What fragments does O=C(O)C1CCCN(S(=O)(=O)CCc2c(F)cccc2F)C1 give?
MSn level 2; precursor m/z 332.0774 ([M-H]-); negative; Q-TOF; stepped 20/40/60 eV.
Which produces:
S > 30 %: 128.072 [C6H10NO2-] / 148.044 [C5H10NO2S-] / 332.079 [C14H16F2NO4S-]. M 5–30 %: 63.963 [O2S-] / 64.970 [HO2S-]. W ≤ 5 %: 202.998 [C8H5F2O2S-] / 204.120.
